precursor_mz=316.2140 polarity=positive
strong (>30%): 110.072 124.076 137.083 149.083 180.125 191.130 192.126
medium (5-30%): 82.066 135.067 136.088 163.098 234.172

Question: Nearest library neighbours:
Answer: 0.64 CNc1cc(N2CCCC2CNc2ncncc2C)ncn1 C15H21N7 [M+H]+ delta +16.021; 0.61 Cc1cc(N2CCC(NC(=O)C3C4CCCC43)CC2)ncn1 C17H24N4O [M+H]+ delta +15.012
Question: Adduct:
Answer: [M+H]+
Question: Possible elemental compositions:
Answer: C17H25N5O (+2.6 ppm), C11H27F2N5O3 (-4.7 ppm), C12H25F4N5 (+6.7 ppm); 10 CHNOPSFCl formulas within 10 ppm
Question: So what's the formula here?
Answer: C17H25N5O
Question: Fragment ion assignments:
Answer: 180.125 C8H14N5+; 137.083 C6H9N4+; 124.076 C7H10NO+
Question: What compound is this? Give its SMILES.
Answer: C1CCC1C(=O)N1CCN(c2cc(NCC3CC3)ncn2)CC1
Question: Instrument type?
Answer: Bruker timsTOF Pro 2
Question: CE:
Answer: 60 eV
Question: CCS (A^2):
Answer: 187.1
